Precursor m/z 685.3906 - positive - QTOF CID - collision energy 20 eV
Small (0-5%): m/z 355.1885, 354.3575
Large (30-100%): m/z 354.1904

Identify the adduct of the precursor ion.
[2M+Na]+
Theoretical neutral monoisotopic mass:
331.2008
Deduce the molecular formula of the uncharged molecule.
C17H25N5O2
